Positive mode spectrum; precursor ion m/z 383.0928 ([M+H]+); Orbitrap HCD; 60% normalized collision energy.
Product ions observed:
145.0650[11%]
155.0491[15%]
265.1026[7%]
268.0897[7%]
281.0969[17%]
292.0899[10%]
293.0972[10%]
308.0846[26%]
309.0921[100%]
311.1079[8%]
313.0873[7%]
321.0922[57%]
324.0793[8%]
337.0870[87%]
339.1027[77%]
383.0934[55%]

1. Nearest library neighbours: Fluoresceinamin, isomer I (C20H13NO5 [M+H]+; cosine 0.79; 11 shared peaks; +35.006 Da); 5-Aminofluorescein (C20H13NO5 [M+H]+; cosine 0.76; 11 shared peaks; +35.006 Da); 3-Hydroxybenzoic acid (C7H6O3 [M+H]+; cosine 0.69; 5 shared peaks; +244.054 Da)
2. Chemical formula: C24H14O5
3. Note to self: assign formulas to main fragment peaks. 339.1027 C23H15O3+, 337.0870 C23H13O3+, 321.0922 C23H13O2+, 309.0921 C22H13O2+, 308.0846 C22H12O2+, 293.0972 C22H13O+, 155.0491 C11H7O+, 145.0650 C10H9O+
4. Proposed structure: O=C1OC2(c3ccc(O)cc3Oc3cc(O)ccc32)c2cccc3cccc1c23
5. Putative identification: Resorcinolnaphthalein
